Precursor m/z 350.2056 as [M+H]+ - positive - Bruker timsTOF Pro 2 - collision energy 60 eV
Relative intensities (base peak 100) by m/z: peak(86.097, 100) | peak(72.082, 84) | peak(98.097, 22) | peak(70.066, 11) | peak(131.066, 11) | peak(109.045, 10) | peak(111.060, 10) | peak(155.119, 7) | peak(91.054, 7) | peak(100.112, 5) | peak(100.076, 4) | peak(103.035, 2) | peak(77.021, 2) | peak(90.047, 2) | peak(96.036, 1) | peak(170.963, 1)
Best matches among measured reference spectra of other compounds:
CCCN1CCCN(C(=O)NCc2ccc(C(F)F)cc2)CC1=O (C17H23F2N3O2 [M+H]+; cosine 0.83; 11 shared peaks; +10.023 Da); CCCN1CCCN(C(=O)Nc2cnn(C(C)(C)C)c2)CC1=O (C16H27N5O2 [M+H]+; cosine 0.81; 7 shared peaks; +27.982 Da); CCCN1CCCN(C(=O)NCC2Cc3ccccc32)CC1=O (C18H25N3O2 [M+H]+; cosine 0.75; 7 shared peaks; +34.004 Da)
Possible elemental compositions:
C18H30ClF2NO (-0.2 ppm), C17H30F2NO2P (+0.3 ppm), C16H26F3N3O2 (+1.8 ppm), C16H29F2N3OS (-4.6 ppm); 30 CHNOPSFCl formulas within 10 ppm
Which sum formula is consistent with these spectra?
C16H26F3N3O2
Fragment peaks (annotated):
155.119 C8H15N2O+; 131.066 C7H9F2+; 111.060 C7H8F+; 109.045 C7H6F+; 98.097 C6H12N+; 86.097 C5H12N+; 72.082 C4H10N+; 70.066 C4H8N+
What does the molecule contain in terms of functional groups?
lactam; urea; trifluoromethyl
Which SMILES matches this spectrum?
CCCN1CCCN(C(=O)NC2CCCC(C(F)(F)F)C2)CC1=O
